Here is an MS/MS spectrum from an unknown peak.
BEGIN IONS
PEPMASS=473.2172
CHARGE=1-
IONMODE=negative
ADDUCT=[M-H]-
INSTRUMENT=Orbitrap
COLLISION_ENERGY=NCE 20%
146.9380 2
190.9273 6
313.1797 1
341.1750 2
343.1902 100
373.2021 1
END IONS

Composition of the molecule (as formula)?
C26H34O8
Which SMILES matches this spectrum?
CC12CC(O)C3C(CC(C)C4=CC(=O)C=CC43C)C1CCC2(O)C(=O)COC(=O)CCC(=O)O
Substance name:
Methylprednisolone hemisuccinate
